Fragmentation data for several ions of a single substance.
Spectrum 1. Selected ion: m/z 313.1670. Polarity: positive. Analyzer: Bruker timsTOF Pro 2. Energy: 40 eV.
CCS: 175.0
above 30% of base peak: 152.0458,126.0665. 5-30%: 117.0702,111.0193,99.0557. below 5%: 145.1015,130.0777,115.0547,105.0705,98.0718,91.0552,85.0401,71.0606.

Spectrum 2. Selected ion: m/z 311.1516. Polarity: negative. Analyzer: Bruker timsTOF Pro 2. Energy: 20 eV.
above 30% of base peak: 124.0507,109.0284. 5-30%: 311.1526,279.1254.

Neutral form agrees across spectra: 312.1597 from 313.1670 as [M+H]+; 312.1589 from 311.1516 as [M-H]-.
Composition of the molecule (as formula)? C17H20N4O2
Major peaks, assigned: from the [M-H]- precursor, 279.1254 C16H15N4O-, 124.0507 C5H6N3O-
2D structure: COc1ncncc1NC(=O)NCC1(c2ccccc2C)CC1
Library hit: 1-(4-methoxypyrimidin-5-yl)-3-{[1-(2-methylphenyl)cyclopropyl]methyl}urea
